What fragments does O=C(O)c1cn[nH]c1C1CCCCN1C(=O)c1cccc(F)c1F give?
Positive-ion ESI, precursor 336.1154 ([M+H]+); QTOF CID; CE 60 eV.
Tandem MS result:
141.015; 1.00 "C7H3F2O+" | 113.020; 0.84 "C6H3F2+" | 141.027; 0.21 | 106.066; 0.10 "C7H8N+" | 133.076; 0.06 "C8H9N2+" | 116.050; 0.05 "C8H6N+" | 161.072; 0.04 | 132.069; 0.03 "C8H8N2+"
